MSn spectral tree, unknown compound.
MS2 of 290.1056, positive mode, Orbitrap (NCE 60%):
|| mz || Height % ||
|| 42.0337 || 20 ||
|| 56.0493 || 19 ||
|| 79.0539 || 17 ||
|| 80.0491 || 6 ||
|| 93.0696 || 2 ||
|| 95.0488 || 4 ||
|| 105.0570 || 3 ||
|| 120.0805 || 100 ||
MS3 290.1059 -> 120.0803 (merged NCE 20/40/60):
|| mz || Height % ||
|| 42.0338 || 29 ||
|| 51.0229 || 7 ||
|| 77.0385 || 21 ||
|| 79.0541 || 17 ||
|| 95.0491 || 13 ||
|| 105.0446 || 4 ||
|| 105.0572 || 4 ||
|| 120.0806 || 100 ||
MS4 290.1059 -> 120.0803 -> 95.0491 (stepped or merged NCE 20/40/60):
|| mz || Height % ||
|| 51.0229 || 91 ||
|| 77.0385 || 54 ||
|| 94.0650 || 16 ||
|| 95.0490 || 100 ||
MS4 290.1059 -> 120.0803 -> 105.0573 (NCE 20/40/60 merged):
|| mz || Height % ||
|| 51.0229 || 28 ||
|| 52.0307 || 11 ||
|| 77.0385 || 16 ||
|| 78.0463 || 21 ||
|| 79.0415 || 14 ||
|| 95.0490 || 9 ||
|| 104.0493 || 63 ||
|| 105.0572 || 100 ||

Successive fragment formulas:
C15H17ClN3O+ -(C7H7ClN2O)-> C8H10N+ -(CH3)-> C7H7N+
{"adduct": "[M+H-H2O]+", "formula": "C15H18ClN3O2", "smiles": "Cn1cccc1C(O)CCNC(=O)Nc1ccccc1Cl"}
